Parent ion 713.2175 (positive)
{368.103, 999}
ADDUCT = [2M+Na]+
NEUTRAL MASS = 345.1132
FORMULA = C19H20ClNO3
INSTRUMENT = Bruker timsTOF Pro 2
COLLISION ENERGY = stepped 20/40/60 eV
CCS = 272.4
